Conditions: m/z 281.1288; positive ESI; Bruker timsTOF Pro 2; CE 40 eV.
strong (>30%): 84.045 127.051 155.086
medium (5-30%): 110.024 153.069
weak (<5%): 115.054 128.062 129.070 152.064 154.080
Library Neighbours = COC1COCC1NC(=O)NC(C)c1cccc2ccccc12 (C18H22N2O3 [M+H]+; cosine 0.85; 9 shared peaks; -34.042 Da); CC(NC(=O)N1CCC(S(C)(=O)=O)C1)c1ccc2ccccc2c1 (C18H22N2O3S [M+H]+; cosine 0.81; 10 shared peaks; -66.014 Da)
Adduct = [M+H]+
Formula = C17H16N2O2
Fragments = 155.086 C12H11+; 127.051 C5H7N2O2+; 84.045 C4H6NO+
Smiles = Cc1ncoc1C(=O)NC(C)c1ccc2ccccc2c1
